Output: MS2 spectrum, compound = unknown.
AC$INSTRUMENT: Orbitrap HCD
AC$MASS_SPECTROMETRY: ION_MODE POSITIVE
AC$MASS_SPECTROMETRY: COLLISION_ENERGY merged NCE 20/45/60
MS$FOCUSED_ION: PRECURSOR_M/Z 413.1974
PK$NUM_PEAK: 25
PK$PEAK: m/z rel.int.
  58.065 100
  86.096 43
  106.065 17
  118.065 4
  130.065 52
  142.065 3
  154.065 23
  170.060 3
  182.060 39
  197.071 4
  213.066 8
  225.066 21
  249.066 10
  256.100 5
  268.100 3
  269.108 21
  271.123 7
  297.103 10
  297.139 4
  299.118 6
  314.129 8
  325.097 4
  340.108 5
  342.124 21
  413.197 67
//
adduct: [M+H]+
neutral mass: 412.1899
precursor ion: C25H25N4O2+
fragments: 130.065 C9H8N+; 86.096 C5H12N+; 58.065 C3H8N+
diagnostic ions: 130.065 = indolylmethyl (quinolinium), 58.065 = dimethyliminium
formula: C25H24N4O2
rdbe: 16
class: N-alkylindoles
groups: imide; tertiary amine; benzene ring; indole
smiles: CN(C)CCCn1cc(C2=C(c3c[nH]c4ccccc34)C(=O)NC2=O)c2ccccc21
name: bisindolylmaleimide i
